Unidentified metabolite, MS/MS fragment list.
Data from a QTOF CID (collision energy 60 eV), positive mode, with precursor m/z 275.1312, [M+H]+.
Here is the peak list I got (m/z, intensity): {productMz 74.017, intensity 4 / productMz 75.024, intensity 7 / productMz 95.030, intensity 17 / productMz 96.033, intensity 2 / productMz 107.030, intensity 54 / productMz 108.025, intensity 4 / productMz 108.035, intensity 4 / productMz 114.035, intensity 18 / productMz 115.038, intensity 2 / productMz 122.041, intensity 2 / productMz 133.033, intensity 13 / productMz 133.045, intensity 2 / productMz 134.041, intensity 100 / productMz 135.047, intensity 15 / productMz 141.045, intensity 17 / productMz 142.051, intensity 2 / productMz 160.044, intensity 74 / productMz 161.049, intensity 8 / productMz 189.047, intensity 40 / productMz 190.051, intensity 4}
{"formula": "C14H15FN4O", "groups": "amide; primary amine; benzene ring; pyrrolidine; pyrazole; aryl fluoride", "smiles": "NC1CCN(C(=O)c2ccn(-c3cccc(F)c3)n2)C1"}
